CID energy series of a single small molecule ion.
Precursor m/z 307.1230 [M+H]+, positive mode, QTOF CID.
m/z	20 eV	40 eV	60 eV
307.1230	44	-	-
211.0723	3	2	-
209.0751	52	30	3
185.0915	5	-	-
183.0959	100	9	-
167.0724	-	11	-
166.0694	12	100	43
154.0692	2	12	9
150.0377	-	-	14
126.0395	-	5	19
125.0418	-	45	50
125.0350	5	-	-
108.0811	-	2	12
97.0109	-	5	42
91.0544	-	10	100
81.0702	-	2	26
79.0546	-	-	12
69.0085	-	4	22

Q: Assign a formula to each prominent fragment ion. 209.0751 C10H13N2OS+; 183.0959 C9H15N2S+; 166.0694 C9H12NS+; 154.0692 C8H12NS+; 150.0377 C8H8NS+; 125.0418 C7H9S+; 97.0109 C5H5S+; 69.0085 C2HN2O+. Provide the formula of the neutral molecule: C14H18N4O2S. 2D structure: Cc1nc2c(s1)CCCC2CNC(=O)Nc1nocc1C. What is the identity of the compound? 3-(4-methyl-1,2-oxazol-3-yl)-1-[(2-methyl-4,5,6,7-tetrahydro-1,3-benzothiazol-4-yl)methyl]urea.
